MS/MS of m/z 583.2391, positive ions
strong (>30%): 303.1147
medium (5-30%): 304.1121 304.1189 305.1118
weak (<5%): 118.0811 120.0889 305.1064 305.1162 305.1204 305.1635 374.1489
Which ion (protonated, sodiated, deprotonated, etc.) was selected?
[2M+Na]+
Write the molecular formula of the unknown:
C14H20N2O2S
Substructures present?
amide, pyrrolidine, thiophene
Structural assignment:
CC(=O)NC(C)C(=O)N1CC(c2ccsc2)CC1C
Which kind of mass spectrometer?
Bruker timsTOF Pro 2
Collision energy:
20 eV
CCS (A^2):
253.4
